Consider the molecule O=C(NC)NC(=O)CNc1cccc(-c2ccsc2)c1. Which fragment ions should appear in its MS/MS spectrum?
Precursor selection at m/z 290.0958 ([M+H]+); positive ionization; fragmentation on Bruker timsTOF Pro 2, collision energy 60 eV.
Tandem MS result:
S [30-100%]: m/z 115.055, 160.036 [C10H8S+]
M [5-30%]: m/z 128.063, 134.020, 143.074, 154.067, 155.071, 159.027 [C10H7S+], 162.030, 175.041, 175.047, 188.054 [C11H10NS+]
